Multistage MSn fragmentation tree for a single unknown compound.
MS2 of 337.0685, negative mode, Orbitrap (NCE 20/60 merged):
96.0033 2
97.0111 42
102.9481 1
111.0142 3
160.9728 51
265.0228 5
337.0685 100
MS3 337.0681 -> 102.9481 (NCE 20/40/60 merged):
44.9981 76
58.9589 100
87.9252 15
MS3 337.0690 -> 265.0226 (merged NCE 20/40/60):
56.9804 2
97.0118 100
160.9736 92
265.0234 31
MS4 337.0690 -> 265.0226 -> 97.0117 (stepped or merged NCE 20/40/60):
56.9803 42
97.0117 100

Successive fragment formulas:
C15H17N2O3S2- -(C3H6NO)-> C12H11NO2S2- -(C7H6NO2S)-> C5H5S-
Adduct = [M-H]-
Formula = C15H18N2O3S2
Smiles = c1cc(CC(=O)N(C)C)ccc1NS(=O)(=O)c1ccc(C)s1
